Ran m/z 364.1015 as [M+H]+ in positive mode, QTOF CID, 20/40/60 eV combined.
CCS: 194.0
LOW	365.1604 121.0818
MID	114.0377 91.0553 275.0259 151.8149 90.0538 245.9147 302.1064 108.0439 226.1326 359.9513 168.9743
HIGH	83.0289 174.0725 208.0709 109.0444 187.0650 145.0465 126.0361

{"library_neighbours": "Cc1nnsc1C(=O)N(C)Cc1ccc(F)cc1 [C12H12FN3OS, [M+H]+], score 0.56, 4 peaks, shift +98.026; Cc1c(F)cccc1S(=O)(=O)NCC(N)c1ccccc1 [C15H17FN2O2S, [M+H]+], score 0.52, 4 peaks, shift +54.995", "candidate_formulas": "C18H18FNO4S (+0.5 ppm), C11H21ClF2N3O4P (+4.4 ppm), C11H15F2N7O3S (+4.7 ppm), C10H14F5N5O4 (-6.5 ppm), C16H17F4NO2S (+7.2 ppm); 104 CHNOPSFCl formulas within 10 ppm", "formula": "C18H18FNO4S", "fragments": "126.0361 C6H8NS+, 109.0444 C7H6F+", "smiles": "O=S(=O)(Cc1ccccc1F)N1CCCC1c1ccc2c(c1)OCO2", "name": "2-(1,3-dioxaindan-5-yl)-1-[(2-fluorophenyl)methanesulfonyl]pyrrolidine"}
